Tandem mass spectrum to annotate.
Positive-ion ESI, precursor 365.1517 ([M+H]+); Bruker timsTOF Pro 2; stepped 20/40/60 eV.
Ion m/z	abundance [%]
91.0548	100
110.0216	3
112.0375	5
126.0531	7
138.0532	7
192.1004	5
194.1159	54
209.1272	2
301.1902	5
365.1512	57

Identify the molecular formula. C16H23F3N2O2S. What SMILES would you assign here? CC(NS(=O)(=O)Cc1ccccc1)C1CCN(CC(F)(F)F)CC1.
